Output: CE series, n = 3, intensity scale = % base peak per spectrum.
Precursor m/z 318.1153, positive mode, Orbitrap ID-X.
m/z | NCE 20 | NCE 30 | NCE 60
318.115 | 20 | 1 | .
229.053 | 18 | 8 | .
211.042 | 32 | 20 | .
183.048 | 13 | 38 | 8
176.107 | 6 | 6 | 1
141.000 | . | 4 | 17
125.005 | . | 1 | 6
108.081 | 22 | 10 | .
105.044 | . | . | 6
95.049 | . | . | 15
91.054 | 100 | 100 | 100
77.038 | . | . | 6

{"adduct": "[M+H]+", "formula": "C17H19NO3S", "smiles": "O=C(CCCS(=O)(=O)c1ccccc1)NCc1ccccc1"}
